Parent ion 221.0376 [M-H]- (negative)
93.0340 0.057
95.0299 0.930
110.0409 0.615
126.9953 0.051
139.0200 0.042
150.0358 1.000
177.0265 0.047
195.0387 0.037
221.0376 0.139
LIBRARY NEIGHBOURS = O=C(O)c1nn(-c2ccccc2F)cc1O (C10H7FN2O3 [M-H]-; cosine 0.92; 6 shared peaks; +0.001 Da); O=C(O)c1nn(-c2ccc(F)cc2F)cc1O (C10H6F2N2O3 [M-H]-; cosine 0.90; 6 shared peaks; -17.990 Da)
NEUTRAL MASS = 222.0441
CANDIDATE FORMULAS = C5H10F4N2OS (-0.5 ppm), C10H7FN2O3 (+3.6 ppm), C7H12Cl2N4 (+4.4 ppm), C8H9F3N2S (+4.6 ppm), C9H12ClFO3 (-4.6 ppm); 10 CHNOPSFCl formulas within 5 ppm
FORMULA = C10H7FN2O3
GROUPS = carboxylic acid, benzene ring, pyrazole, aryl fluoride
SMILES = O=C(O)c1nn(-c2ccc(F)cc2)cc1O
INSTRUMENT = Orbitrap ID-X
COLLISION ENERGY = 30% (normalized)
